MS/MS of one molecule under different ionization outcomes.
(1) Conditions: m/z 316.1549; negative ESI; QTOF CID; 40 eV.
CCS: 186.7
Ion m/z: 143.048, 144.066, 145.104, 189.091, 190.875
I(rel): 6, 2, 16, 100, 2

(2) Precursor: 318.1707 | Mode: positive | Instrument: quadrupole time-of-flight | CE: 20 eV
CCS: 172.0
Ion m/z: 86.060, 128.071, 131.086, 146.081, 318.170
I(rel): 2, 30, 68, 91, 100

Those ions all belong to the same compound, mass 317.1622 from 316.1549 as [M-H]-, 317.1634 from 318.1707 as [M+H]+.
Question: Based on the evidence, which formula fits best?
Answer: C18H23NO4
Question: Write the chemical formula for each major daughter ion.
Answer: from the [M-H]- precursor, 189.091 C12H13O2-; 143.048 C10H7O-
Question: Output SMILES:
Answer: O=C(O)CC1CN(C(=O)CC2CCCc3ccccc32)CCO1
Question: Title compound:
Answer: 2-{4-[2-(1,2,3,4-tetrahydronaphthalen-1-yl)acetyl]morpholin-2-yl}acetic acid
